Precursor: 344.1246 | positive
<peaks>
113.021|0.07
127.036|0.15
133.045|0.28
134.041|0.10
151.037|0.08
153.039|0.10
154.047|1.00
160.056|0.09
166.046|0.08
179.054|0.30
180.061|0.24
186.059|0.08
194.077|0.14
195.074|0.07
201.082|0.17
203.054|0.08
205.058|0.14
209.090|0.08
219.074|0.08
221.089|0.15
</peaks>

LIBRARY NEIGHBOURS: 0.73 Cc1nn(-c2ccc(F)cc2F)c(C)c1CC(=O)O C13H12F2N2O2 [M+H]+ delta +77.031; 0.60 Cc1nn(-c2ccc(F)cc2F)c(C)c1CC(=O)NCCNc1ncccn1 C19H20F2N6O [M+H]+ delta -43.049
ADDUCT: [M+H]+
CANDIDATE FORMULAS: C13H13F4N7 (+1.4 ppm), C14H18FN3O6 (-1.9 ppm), C15H19F2N3O2S (+2.1 ppm), C10H14FN9O4 (+6.0 ppm), C13H27FNO2PS2 (-9.2 ppm); 71 CHNOPSFCl formulas within 10 ppm
FORMULA: C15H19F2N3O2S
FRAGMENTS: 221.089 C12H11F2N2+; 205.058 C11H7F2N2+; 201.082 C12H10FN2+
RDBE: 7
SMILES: Cc1nn(-c2ccc(F)cc2F)c(C)c1CNCCS(C)(=O)=O
INSTRUMENT: Bruker timsTOF Pro 2
COLLISION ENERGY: 60 eV
CCS: 170.4
